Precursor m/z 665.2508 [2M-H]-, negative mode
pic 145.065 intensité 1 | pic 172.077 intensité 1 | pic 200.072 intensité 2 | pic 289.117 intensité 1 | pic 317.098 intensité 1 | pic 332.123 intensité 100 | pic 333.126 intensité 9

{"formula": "C17H17F2N3O2", "groups": "amide, phenol, benzene ring, pyrazole", "smiles": "C1CC12CN(C(=O)c1cn(C)nc1C(F)F)Cc1ccc(O)cc12", "instrument": "Bruker timsTOF Pro 2", "collision_energy": "stepped 20/40/60 eV", "ccs": "236.4"}
